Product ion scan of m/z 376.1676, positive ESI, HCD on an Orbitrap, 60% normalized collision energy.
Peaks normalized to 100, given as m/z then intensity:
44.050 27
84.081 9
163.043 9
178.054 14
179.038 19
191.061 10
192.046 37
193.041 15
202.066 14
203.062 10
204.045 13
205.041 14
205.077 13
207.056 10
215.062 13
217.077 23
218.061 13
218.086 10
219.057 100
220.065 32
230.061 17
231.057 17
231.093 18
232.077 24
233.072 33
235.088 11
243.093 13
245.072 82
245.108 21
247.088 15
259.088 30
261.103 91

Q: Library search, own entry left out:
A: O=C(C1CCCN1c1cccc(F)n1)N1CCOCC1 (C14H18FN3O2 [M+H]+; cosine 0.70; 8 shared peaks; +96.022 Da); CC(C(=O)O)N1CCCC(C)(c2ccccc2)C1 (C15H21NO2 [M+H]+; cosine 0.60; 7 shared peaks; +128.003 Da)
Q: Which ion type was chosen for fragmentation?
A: [M+H]+
Q: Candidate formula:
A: C19H22FN3O4
Q: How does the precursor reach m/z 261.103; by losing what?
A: C5H9NO2
Q: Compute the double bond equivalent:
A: 10
Q: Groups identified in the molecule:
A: carboxylic acid; methoxy; secondary amine; aniline nitrogen; benzene ring; pyridine; piperazine
Q: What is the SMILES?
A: CC1CN(c2c(F)cc3c(=O)c(C(=O)O)cn(C4CC4)c3c2OC)CCN1
Q: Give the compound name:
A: Gatifloxacin
